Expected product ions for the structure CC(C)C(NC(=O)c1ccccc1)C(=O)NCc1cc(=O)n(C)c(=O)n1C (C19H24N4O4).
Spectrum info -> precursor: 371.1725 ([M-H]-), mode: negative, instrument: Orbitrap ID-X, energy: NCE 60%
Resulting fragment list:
[41.9981:912] CNO- | [82.0293:520] | [111.0557:144] C5H7N2O- | [116.0502:139] C8H6N- | [139.0507:999] C6H7N2O2-
